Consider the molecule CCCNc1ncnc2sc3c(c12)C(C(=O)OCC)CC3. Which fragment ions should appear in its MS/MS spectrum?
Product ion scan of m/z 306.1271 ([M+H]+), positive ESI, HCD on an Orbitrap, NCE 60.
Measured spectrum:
mz,intensity
58.0650,10
163.0325,3
175.0327,5
189.0355,4
190.0434,58
191.0512,13
232.0905,100
278.0962,14
